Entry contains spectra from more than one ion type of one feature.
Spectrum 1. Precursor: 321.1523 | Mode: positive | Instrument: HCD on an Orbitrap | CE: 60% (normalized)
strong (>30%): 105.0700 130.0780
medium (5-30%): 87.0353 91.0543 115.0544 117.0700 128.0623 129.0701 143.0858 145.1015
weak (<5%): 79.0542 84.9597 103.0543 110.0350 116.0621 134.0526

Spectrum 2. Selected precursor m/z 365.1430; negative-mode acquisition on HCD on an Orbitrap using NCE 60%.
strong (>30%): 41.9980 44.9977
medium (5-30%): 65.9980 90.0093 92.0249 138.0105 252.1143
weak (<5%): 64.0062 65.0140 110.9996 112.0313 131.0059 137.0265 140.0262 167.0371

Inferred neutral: 320.1450 from 321.1523 as [M+H]+, 320.1448 from 365.1430 as [M+HCOO]-
Top-ranked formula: C16H18F2N4O
Write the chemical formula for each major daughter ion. from the [M+H]+ precursor, 145.1015 C11H13+; 143.0858 C11H11+; 129.0701 C10H9+; 117.0700 C9H9+; 105.0700 C8H9+
Compound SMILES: C1C(Cc2ccccc2C)CN1C(=O)Nc1cnn(C(F)F)c1
